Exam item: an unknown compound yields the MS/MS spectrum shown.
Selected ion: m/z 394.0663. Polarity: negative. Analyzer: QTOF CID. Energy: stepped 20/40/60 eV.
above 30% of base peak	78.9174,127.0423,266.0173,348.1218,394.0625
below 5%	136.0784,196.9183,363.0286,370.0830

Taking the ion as [M-H]-, the neutral mass is 394.0663 + 1.0073 = 395.0736 Da.
The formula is C18H22BrNO4 (+0.9 ppm, RDBE 8).
Fragment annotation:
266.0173 C12H13BrNO-, loss of C6H8O3
78.9174 Br-, loss of C18H21NO4; bromide
Fragment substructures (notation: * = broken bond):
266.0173 *N1CC2(CCOCC2)c2ccc(Br)cc21
Thus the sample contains 5-{6-bromo-1,2-dihydrospiro[indole-3,4'-oxan]-1-yl}-3-methyl-5-oxopentanoic acid (C18H22BrNO4), drawn as CC(CC(=O)O)CC(=O)N1CC2(CCOCC2)c2ccc(Br)cc21.
